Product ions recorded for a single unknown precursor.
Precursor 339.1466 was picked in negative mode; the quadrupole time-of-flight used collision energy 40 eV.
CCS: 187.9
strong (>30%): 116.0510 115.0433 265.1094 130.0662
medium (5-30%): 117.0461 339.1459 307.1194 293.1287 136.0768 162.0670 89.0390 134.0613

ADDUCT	[M-H]-
PRECURSOR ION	C18H19N4O3-
FRAGMENTS	265.1094 C15H13N4O-; 116.0510 C8H6N-; 115.0433 C8H5N-
FORMULA	C18H20N4O3
RDBE	11
GROUPS	ester, amide, methoxy, benzene ring, piperidine
SMILES	COC(=O)C1CC12CCN(C(=O)c1nn[nH]c1-c1ccccc1)CC2
